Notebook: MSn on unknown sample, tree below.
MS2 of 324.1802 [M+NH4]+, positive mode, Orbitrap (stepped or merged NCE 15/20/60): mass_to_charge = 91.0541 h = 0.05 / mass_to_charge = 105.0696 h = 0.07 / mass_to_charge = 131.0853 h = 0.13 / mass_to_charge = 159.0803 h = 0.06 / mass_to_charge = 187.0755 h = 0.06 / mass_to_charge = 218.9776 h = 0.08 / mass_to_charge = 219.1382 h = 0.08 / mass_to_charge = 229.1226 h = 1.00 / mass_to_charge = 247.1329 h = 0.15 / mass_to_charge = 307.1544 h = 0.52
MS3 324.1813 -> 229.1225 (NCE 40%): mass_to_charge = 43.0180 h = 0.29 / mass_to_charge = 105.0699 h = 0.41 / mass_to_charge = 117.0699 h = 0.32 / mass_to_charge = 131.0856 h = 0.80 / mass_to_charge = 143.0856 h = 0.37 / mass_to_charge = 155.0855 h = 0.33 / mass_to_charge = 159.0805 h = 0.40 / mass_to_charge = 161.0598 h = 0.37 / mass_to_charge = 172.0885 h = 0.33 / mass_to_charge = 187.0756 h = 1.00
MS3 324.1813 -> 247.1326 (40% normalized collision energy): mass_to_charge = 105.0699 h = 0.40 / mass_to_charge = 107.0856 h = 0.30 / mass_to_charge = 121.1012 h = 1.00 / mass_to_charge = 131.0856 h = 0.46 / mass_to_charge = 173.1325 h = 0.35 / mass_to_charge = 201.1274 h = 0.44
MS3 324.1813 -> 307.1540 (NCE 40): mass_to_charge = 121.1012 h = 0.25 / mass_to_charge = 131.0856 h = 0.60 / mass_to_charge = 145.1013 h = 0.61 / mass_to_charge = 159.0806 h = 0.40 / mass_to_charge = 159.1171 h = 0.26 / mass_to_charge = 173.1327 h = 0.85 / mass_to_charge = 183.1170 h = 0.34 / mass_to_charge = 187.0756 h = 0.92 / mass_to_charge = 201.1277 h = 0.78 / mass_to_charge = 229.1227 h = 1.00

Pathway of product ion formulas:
C17H26NO5+ -(C2H9NO3)-> C15H17O2+
C17H26NO5+ -(C2H7NO2)-> C15H19O3+
C17H26NO5+ -(H3N)-> C17H23O5+
1. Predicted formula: C17H22O5
2. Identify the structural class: Lipids and lipid-like molecules > Prenol lipids > Terpene lactones
3. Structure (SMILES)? C=C1CCC(OC(C)=O)C2(C)CC3(O)OC(=O)C(C)=C3CC12
4. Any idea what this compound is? (9a-hydroxy-3,8a-dimethyl-5-methylidene-2-oxo-4,4a,6,7,8,9-hexahydrobenzo[f][1]benzofuran-8-yl) acetate
